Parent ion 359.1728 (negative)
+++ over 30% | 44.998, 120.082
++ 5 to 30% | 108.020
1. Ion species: [M+HCOO]-
2. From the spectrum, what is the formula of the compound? C17H22N4O2
3. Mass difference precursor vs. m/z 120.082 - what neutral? C10H13N3O4
4. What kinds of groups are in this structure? urea; benzene ring; pyrazole
5. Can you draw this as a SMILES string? c1c(NC(=O)Nc2cnn(C3CCOCC3)c2)ccc(C)c1C
6. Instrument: Orbitrap ID-X
7. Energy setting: NCE 60
